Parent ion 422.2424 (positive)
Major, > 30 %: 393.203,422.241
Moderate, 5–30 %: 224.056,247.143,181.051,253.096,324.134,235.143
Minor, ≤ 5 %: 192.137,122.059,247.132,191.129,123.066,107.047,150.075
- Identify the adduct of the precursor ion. [M+Na]+
- exact_mass_neutral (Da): 399.2522
- Provide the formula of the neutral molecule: C23H33N3O3
- Write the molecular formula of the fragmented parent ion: C23H33N3NaO3+
- MS2 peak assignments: 393.203 C21H28N3NaO3+, 253.096 C15H13N2O2+, 247.143 C12H20N2NaO2+, 235.143 C11H20N2NaO2+, 224.056 C11H9N2NaO2+
- Rings/DBs: 9
- Canonical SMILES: C(CNC(=O)N1CCC(OC2CCCC2)CC1)c1c[nH]c2cccc(OCC)c12
- Which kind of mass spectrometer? Bruker timsTOF Pro 2
- Energy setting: 40 eV
- CCS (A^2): 206.3
